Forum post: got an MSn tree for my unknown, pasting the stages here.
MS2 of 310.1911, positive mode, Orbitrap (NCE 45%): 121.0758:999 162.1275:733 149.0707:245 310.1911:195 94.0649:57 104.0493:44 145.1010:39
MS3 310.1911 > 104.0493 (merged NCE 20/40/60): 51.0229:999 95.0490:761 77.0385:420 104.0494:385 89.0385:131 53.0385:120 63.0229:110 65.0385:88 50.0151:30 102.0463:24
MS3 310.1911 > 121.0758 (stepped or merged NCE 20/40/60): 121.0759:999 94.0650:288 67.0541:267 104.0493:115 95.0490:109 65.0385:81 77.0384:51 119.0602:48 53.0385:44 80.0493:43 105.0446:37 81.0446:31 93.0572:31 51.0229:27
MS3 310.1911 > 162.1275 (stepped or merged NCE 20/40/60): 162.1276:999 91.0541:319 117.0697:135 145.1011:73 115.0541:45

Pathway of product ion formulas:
C19H24N3O+ -(C12H18N2O)-> C7H6N+
C19H24N3O+ -(C12H15NO)-> C7H9N2+
C19H24N3O+ -(C8H8N2O)-> C11H16N+
adduct: [M+H]+
formula: C19H23N3O
smiles: O=C(C1CCc2nc[nH]c2C1)N1CCC(Cc2ccccc2)C1
